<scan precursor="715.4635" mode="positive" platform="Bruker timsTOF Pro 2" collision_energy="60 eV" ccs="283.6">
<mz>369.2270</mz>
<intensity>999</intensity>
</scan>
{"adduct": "[2M+Na]+", "neutral_mass": "346.2369", "formula": "C19H30N4O2", "fragments": "369.2270 C19H30N4NaO2+"}
